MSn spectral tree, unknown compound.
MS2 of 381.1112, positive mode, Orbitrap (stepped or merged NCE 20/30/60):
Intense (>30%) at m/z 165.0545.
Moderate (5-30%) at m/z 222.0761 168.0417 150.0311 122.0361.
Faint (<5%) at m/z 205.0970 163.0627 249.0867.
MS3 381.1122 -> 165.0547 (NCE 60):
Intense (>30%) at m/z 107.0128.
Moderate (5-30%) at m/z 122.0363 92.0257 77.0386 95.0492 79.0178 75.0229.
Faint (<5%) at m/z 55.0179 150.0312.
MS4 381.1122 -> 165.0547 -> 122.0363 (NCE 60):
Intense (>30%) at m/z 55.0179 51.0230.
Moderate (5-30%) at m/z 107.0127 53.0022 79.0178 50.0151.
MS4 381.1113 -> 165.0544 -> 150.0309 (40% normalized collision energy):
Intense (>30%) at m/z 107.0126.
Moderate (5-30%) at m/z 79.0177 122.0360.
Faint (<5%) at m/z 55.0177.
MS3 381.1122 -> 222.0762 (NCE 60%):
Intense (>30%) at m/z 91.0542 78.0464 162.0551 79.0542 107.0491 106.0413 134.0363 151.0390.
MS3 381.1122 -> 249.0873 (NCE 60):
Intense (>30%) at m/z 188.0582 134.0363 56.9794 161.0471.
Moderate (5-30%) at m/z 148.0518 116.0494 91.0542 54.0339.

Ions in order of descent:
C17H21N2O6S+ -(C8H12N2O3S)-> C9H9O3+ -(C2H3O)-> C7H6O2+
C17H21N2O6S+ -(C8H12N2O3S)-> C9H9O3+ -(CH3)-> C8H6O3+
C17H21N2O6S+ -(C6H9NO2S)-> C11H12NO4+
C17H21N2O6S+ -(C5H8O2S)-> C12H13N2O4+
Question: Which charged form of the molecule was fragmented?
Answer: [M+H]+
Question: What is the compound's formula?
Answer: C17H20N2O6S
Question: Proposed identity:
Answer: methicillin
Question: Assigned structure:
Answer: COc1cccc(OC)c1C(=O)NC1C(=O)N2C1SC(C)(C)C2C(=O)O
